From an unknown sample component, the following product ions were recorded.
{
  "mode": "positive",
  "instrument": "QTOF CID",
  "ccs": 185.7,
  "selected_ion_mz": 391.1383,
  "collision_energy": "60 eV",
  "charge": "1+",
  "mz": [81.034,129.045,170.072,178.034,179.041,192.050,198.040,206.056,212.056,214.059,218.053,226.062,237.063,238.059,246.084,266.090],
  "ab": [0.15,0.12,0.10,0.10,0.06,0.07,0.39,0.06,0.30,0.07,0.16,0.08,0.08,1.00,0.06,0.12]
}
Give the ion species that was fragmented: [M+H]+. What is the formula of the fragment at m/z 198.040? C9H5F3N2+. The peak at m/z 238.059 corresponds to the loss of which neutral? C8H11NO2. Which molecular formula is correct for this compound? C19H17F3N4O2. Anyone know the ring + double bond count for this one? 12. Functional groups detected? amide; aniline nitrogen; benzene ring; pyrrolidine; furan; pyrimidine; trifluoromethyl. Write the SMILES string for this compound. c12ccccc1nc(C(F)(F)F)nc2N1CCCC1C(=O)NCc1ccco1.
